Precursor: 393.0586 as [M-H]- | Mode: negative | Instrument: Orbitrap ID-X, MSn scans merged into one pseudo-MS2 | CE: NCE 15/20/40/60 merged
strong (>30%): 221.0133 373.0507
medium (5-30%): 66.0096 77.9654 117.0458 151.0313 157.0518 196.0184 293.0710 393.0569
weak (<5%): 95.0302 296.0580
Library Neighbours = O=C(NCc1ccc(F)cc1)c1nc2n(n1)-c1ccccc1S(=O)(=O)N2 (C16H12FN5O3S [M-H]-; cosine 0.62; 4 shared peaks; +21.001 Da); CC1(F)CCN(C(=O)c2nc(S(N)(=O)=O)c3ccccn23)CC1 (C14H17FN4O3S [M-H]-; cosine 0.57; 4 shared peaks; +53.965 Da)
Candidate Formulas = C15H12F2N6O3S (-0.2 ppm), C22H12F2O5 (+1.5 ppm), C10H18ClF6N2O3P (+2.8 ppm), C12H18F3O9P (+4.6 ppm); 111 CHNOPSFCl formulas within 5 ppm
Formula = C15H12F2N6O3S
Precursor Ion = C15H11F2N6O3S-
Class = Benzenesulfonamides
Smiles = Nc1nc(Nc2ccc(S(N)(=O)=O)cc2)nn1C(=O)c1c(F)cccc1F
